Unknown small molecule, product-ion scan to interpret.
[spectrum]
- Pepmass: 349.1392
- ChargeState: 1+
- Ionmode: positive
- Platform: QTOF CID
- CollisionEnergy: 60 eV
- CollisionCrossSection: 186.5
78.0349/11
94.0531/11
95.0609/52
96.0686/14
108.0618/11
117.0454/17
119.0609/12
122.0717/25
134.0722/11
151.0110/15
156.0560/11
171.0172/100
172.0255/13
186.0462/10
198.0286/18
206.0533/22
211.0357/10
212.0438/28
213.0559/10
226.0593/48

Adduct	[M+H]+
Formula	C16H15F3N6
Rdbe	11
Groups	aniline nitrogen, nitrile, pyridine, piperazine, trifluoromethyl
Smiles	c1(N2CCN(c3ccc(N)nc3)CC2)nc(C(F)(F)F)ccc1C#N
